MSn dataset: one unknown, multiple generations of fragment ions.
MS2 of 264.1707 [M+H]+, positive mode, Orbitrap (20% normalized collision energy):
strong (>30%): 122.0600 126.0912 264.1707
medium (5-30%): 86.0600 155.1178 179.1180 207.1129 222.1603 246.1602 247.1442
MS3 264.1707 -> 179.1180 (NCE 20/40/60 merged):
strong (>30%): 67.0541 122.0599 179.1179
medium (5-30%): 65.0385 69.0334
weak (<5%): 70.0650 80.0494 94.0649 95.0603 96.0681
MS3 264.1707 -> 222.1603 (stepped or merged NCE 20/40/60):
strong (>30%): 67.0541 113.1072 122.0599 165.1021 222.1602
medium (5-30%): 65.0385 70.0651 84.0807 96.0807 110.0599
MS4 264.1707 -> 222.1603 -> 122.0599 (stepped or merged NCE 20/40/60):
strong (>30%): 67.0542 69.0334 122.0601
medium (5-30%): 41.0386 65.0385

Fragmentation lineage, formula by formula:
C14H22N3O2+ -(C4H7NO)-> C10H15N2O+
C14H22N3O2+ -(C2H2O)-> C12H20N3O+ -(C5H12N2)-> C7H8NO+
{"formula": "C14H21N3O2", "smiles": "CC1(C)CC(=O)NCCN1Cc1ncc(C2CC2)o1"}
